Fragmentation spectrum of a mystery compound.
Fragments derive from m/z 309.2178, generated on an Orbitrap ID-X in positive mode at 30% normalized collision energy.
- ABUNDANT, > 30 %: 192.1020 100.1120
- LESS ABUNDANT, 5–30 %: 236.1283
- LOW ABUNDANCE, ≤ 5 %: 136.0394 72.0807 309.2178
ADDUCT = [M+H]+
NEUTRAL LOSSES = C4H11N (diethylamine) to 236.1283
FORMULA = C17H28N2O3
SMILES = CCCCOc1cc(C(=O)OCCN(CC)CC)ccc1N
NAME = Oxybuprocaine
